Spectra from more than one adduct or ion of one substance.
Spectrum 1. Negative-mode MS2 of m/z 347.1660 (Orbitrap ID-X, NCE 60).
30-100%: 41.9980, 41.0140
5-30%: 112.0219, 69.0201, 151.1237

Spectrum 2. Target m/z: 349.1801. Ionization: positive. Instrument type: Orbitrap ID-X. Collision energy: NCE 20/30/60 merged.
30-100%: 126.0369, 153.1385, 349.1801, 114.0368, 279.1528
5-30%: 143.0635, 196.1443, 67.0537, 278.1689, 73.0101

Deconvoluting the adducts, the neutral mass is 348.1733 from 347.1660 as [M-H]-; 348.1728 from 349.1801 as [M+H]+.
FORMULA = C16H24N6OS
FRAGMENTS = from the [M-H]- precursor, 69.0201 CHN4-, 41.9980 CNO-
SMILES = Cc1csc(CCNC(=O)CC2(Cn3cnnn3)CCCCC2)n1
